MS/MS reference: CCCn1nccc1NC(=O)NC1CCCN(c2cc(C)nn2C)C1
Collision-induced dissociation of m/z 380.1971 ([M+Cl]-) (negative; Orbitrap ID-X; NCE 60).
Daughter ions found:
mz,intensity,formula
82.0407,17,C3H4N3-
124.0877,3,C6H10N3-
207.0206,100,
222.0443,20,
234.0078,11,
